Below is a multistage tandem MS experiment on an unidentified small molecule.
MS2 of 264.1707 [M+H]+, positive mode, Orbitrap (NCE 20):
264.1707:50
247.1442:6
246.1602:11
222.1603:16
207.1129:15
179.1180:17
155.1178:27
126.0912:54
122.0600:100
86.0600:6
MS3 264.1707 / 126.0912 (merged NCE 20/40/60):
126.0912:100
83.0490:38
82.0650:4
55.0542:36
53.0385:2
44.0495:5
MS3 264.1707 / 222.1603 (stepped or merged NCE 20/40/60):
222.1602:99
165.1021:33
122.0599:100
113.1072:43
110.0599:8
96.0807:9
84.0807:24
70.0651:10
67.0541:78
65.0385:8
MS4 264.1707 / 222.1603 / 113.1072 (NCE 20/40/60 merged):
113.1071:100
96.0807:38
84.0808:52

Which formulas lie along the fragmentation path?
C14H22N3O2+, minus C7H10N2O gives C7H12NO+
C14H22N3O2+, minus C2H2O gives C12H20N3O+, minus C6H7NO gives C6H13N2+
{"formula": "C14H21N3O2", "smiles": "CC1(C)CC(=O)NCCN1Cc1ncc(C2CC2)o1"}
